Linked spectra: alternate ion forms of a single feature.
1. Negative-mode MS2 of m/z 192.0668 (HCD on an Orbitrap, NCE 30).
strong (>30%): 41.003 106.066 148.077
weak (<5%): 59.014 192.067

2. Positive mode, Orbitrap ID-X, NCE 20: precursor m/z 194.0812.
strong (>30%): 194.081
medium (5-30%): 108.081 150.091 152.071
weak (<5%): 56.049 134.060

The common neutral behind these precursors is 193.0741 from 192.0668 as [M-H]-, 193.0739 from 194.0812 as [M+H]+.
Question: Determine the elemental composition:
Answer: C10H11NO3
Question: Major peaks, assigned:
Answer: from the [M-H]- precursor, 148.077 C9H10NO-; 106.066 C7H8N-; 41.003 C2HO-
Question: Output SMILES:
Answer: CC(=O)N(C)c1ccc(C(=O)O)cc1
